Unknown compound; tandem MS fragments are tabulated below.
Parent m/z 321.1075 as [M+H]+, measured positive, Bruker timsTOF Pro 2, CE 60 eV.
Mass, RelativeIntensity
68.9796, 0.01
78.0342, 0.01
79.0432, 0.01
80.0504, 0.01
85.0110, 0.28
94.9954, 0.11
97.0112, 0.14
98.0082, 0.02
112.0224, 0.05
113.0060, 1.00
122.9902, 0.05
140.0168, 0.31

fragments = 140.0168 C6H6NOS+; 122.9902 C6H3OS+; 113.0060 C5H5OS+; 97.0112 C5H5S+; 94.9954 C5H3S+; 85.0110 C4H5S+
formula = C16H17FN2O2S
rdbe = 9
groups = amide, tertiary amine, benzene ring, pyrrolidine, thiophene, aryl fluoride
smiles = NC(=O)c1csc(CN2CCC(Oc3ccc(F)cc3)C2)c1
